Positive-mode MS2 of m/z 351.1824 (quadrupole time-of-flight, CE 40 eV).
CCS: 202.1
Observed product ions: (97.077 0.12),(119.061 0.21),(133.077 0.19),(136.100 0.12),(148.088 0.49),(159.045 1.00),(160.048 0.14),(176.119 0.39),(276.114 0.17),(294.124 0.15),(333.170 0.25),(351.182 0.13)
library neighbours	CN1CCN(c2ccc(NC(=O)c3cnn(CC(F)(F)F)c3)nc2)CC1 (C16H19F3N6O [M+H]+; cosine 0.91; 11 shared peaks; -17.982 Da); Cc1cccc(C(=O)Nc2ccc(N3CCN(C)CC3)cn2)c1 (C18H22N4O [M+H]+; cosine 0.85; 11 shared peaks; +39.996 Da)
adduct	[M+H]+
neutral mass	350.1743
candidate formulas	C20H22N4O2 (+2.4 ppm), C13H27N4O5P (+9.2 ppm), C18H21F3N4 (+9.4 ppm); 45 CHNOPSFCl formulas within 10 ppm
formula	C20H22N4O2
precursor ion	C20H23N4O2+
fragments	333.170 C20H21N4O+; 294.124 C17H16N3O2+; 276.114 C17H14N3O+; 176.119 C10H14N3+; 159.045 C10H7O2+; 148.088 C8H10N3+; 133.077 C8H9N2+; 119.061 C7H7N2+
name	7-methyl-N-[5-(4-methylpiperazin-1-yl)pyridin-2-yl]-1-benzofuran-2-carboxamide
smiles	Cc1cccc2cc(C(=O)Nc3ccc(N4CCN(C)CC4)cn3)oc12
